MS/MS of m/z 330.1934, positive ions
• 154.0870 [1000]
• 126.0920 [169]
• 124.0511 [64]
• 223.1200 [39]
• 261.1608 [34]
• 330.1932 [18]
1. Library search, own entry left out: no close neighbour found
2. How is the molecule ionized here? [M+H]+
3. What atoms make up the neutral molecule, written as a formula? C17H23N5O2
4. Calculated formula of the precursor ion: C17H24N5O2+
5. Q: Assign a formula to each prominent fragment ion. 261.1608 C15H21N2O2+, 223.1200 C10H15N4O2+, 154.0870 C8H12NO2+, 126.0920 C7H12NO+, 124.0511 C5H6N3O+
6. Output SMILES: C(C)CN(CC(=O)Nc1ccccc1C)C(=O)CCn1cncn1
7. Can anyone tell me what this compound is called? N-{[(2-methylphenyl)carbamoyl]methyl}-N-propyl-3-(1H-1,2,4-triazol-1-yl)propanamide
8. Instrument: Bruker timsTOF Pro 2
9. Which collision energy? 20 eV
10. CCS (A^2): 172.8
